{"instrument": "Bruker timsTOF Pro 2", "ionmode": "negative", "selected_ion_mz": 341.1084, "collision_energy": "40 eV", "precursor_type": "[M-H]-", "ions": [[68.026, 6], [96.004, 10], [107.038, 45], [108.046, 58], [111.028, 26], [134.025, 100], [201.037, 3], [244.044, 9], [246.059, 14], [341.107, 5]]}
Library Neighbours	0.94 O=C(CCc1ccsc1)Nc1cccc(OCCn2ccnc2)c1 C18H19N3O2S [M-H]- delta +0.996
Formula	C17H18N4O2S
Fragments	246.059 C13H12NO2S-, 134.025 C7H4NO2-, 111.028 C6H7S-, 108.046 C6H6NO-, 96.004 C5H4S-
Groups	amide; benzene ring; thiophene
Smiles	O=C(CCc1ccsc1)Nc1cccc(OCCn2cncn2)c1
